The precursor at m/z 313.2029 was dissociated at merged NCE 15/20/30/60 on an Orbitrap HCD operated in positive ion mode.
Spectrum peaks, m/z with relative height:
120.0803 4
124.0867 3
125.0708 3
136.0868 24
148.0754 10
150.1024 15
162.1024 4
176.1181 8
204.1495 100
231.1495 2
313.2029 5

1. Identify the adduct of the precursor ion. [M+H]+
2. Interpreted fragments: 204.1495 C12H18N3+; 150.1024 C8H12N3+; 136.0868 C7H10N3+
3. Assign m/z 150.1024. C8H12N3+
4. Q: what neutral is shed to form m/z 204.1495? C6H7NO
5. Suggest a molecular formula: C18H24N4O
6. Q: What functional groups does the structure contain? aniline nitrogen, pyridine, piperidine, pyrimidine
7. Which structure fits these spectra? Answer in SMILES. N1(c2nc(C)cc(C)n2)CCC(COc2ncccc2C)CC1
